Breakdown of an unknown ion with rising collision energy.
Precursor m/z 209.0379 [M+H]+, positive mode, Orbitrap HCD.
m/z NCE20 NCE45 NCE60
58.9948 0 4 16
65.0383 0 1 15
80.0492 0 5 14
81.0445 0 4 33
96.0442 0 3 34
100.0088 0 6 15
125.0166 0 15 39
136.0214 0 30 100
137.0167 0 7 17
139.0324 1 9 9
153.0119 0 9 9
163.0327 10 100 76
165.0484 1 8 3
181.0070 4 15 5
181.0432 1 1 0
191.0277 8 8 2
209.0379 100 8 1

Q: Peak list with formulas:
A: 181.0070 C7H5N2O2S+; 163.0327 C8H7N2S+; 137.0167 C6H5N2S+; 125.0166 C5H5N2S+
Q: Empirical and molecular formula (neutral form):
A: C9H8N2O2S
Q: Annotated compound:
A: 6-cyclopropylimidazo[2,1-b][1,3]thiazole-5-carboxylic acid
Q: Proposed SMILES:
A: O=C(O)c1c(C2CC2)nc2sccn12
